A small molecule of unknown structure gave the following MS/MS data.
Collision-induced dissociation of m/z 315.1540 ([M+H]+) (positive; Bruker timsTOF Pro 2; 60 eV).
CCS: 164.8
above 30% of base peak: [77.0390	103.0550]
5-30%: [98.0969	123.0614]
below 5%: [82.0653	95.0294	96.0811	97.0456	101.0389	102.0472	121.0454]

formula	C15H23FN2O2S
smiles	CC(NC1CCN(S(C)(=O)=O)CC1C)c1ccccc1F
